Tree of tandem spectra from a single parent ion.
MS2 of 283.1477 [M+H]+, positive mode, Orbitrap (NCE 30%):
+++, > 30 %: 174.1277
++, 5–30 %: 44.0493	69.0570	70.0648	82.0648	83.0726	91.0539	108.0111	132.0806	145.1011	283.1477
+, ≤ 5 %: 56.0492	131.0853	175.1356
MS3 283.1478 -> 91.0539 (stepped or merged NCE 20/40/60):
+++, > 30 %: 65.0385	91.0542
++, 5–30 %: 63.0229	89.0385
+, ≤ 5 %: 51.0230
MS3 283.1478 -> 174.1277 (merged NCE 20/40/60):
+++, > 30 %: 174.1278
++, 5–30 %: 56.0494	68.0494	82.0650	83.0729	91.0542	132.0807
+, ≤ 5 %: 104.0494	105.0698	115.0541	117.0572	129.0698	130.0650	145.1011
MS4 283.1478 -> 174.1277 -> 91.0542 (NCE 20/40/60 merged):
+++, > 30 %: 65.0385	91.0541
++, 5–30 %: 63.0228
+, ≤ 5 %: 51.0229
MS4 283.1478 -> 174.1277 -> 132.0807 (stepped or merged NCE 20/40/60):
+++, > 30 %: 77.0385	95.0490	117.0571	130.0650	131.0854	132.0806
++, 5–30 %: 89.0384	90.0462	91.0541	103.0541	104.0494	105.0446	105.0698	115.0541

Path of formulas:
C14H23N2O2S+ -(C7H16N2O2S)-> C7H7+
C14H23N2O2S+ -(C2H7NO2S)-> C12H16N+ -(C5H9N)-> C7H7+
C14H23N2O2S+ -(C2H7NO2S)-> C12H16N+ -(C3H6)-> C9H10N+
Q: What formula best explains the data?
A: C14H22N2O2S
Q: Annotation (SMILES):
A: CN(C)S(=O)(=O)N1CCC(Cc2ccccc2)CC1
